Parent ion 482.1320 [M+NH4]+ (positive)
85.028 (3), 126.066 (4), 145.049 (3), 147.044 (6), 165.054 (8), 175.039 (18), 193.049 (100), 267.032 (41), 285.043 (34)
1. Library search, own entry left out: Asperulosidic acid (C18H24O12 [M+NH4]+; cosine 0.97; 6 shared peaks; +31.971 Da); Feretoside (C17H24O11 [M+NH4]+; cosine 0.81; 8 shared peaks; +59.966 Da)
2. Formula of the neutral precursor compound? C18H24O12S
3. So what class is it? Lipids and lipid-like molecules / Prenol lipids
4. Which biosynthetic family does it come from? Terpenoids > Monoterpenoids
5. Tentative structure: C1(O)C(CO)OC(OC2OC=C(C(=O)O)C3C(O)C=C(COC(=O)SC)C23)C(O)C1O
6. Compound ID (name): paederosidic acid
7. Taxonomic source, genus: Paederia
8. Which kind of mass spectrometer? Orbitrap ID-X
9. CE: 15% (normalized)
